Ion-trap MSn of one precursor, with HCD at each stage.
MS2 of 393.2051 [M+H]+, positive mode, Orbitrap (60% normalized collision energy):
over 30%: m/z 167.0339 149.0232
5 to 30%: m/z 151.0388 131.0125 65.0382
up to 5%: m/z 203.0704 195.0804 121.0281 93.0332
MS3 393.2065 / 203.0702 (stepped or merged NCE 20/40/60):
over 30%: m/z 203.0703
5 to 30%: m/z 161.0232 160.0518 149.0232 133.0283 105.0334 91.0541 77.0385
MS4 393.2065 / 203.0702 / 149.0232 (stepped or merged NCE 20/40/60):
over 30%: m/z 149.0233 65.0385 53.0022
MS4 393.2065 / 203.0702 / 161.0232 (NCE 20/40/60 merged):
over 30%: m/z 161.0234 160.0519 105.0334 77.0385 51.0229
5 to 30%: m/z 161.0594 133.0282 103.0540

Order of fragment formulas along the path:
C25H29O4+, minus C13H18O gives C12H11O3+, minus C4H6 gives C8H5O3+
C25H29O4+, minus C13H18O gives C12H11O3+, minus C3H6 gives C9H5O3+
1. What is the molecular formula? C25H28O4
2. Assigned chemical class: Phenylpropanoids and polyketides > Flavonoids
3. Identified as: Glabrol
4. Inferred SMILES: C(C)(C)=CCc1c(O)ccc2c1OC(c1ccc(O)c(CC=C(C)C)c1)CC2=O
